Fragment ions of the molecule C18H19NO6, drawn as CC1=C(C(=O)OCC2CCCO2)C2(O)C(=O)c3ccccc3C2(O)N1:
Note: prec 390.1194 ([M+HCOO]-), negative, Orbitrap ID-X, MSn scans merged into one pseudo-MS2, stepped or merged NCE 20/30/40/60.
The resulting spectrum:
41.998 30
93.035 28
101.040 46
118.030 42
120.045 77
129.035 29
147.045 27
159.032 395
173.048 196
174.056 999
197.048 35
198.056 103
242.045 159
260.055 33
326.103 131
344.113 107
